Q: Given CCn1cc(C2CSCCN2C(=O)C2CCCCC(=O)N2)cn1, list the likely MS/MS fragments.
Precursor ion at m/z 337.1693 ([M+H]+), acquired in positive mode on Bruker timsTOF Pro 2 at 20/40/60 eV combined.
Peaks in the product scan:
81.0458: 4 <C4H5N2+>
84.0816: 8 <C5H10N+>
98.0066: 6 <C4H4NS+>
109.0767: 12 <C6H9N2+>
112.0764: 23 <C6H10NO+>
123.0923: 9 <C7H11N2+>
125.0175: 14 <C5H5N2S+>
136.0222: 19 <C7H6NS+>
153.0487: 55 <C7H9N2S+>
155.0642: 4 <C7H11N2S+>
181.0802: 9 <C9H13N2S+>
183.1137: 5 <C9H15N2O2+>
198.1066: 18 <C9H16N3S+>
215.0857: 21 <C9H15N2O2S+>
337.1702: 100 <C16H25N4O2S+>
